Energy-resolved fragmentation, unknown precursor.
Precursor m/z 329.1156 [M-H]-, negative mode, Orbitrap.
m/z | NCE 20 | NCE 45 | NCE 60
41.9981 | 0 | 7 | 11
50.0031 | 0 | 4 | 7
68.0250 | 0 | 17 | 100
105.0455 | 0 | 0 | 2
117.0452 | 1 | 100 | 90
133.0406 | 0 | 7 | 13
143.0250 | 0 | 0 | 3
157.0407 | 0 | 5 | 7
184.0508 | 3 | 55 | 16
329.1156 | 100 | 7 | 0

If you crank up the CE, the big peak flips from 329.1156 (C18H13N6O-) to 68.0250 (C2H2N3-).
{"fragments": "184.0508 C10H6N3O-; 68.0250 C2H2N3-; 41.9981 CNO-", "formula": "C18H14N6O", "smiles": "O=C(Nc1ccc(-n2ccnc2)cc1)c1ccc(-n2cnnc2)cc1"}
